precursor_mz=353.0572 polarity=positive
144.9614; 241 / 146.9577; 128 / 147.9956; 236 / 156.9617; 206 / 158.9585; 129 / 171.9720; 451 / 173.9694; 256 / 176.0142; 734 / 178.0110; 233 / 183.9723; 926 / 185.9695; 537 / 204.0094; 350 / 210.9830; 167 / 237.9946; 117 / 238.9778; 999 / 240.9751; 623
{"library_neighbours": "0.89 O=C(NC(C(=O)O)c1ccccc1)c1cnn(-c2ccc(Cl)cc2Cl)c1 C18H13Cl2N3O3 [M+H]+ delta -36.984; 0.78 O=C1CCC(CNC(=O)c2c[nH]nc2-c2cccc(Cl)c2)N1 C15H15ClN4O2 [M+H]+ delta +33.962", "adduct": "[M+H]+", "candidate_formulas": "C8H14Cl2N10S (-0.4 ppm), C15H14Cl2N4O2 (+1.5 ppm), C16H11F3N2O2S (+1.7 ppm), C13H18ClO7P (+5.8 ppm), C18H10ClFN4O (-7.9 ppm); 151 CHNOPSFCl formulas within 10 ppm", "formula": "C15H14Cl2N4O2", "smiles": "CC1CN(C(=O)c2cn(-c3ccc(Cl)c(Cl)c3)cn2)CC(=O)N1", "instrument": "Bruker timsTOF Pro 2", "collision_energy": "60 eV", "ccs": "183.2"}
